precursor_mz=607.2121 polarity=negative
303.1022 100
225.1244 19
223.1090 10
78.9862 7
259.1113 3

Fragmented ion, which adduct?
[2M-H]-
What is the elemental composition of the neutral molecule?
C12H20N2O5S
What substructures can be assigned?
carboxylic acid, amide, sulfonamide, piperidine, pyrrolidine
What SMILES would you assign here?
C1CCC(C(=O)N2CCCC(C(=O)O)C2)N1S(C)(=O)=O
MS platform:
Bruker timsTOF Pro 2
Collision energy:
40 eV
CCS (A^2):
234.5
